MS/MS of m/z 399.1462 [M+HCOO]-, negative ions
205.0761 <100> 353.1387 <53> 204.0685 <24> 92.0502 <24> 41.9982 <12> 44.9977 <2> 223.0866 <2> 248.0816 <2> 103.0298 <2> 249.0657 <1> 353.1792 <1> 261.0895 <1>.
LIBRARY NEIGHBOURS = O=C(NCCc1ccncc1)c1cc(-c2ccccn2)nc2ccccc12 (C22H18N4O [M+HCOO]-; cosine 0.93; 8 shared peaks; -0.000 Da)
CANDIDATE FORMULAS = C22H18N4O (-0.2 ppm), C15H15FN10 (+4.2 ppm), C13H24ClF5N2O (-4.9 ppm); 34 CHNOPSFCl formulas within 5 ppm
FORMULA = C22H18N4O
SMILES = O=C(NCCc1ccncc1)c1cc(-c2ccncc2)nc2ccccc12
INSTRUMENT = Orbitrap ID-X, MSn scans merged into one pseudo-MS2
COLLISION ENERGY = stepped or merged NCE 15/20/40/60
